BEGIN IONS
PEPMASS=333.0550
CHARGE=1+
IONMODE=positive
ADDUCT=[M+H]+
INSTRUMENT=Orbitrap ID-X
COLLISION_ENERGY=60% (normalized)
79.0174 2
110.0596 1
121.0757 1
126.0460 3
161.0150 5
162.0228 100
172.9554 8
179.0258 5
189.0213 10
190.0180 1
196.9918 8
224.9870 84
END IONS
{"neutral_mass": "332.0483", "fragments": "224.9870 C11H7Cl2O+, 196.9918 C10H7Cl2+, 162.0228 C10H7Cl+", "formula": "C17H14Cl2N2O", "rdbe": "11", "name": "1-[5-(3,5-dichlorophenyl)furan-2-yl]-N-(pyridin-2-ylmethyl)methanamine", "smiles": "N(Cc1ccccn1)Cc1ccc(-c2cc(Cl)cc(Cl)c2)o1"}
